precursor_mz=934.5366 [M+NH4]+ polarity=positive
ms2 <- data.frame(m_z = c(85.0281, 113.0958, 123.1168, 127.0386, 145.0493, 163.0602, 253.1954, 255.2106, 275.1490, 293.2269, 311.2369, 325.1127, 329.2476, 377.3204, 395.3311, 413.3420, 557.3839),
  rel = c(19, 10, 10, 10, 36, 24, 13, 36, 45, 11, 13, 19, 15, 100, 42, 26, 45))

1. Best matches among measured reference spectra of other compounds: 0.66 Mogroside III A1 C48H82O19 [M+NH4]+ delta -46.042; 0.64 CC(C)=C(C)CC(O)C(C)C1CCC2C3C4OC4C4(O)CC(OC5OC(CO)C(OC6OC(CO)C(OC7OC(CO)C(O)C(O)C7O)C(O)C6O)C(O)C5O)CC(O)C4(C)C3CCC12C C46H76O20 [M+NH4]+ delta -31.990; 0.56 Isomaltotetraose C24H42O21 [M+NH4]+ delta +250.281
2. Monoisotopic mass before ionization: 916.5032
3. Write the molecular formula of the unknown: C46H76O18
4. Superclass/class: Lipids and lipid-like molecules > Steroids and steroid derivatives > Steroidal glycosides
5. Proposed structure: CC(C)=C(C)CC(OC1OC(CO)C(O)C(O)C1O)C(C)C1CCC2C3CC=C4CC(OC5OC(COC6OC(CO)C(O)C(O)C6O)C(O)C(O)C5O)CC(O)C4(C)C3CCC12C
6. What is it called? challenge-130
7. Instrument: Orbitrap ID-X
8. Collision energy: 20% (normalized)
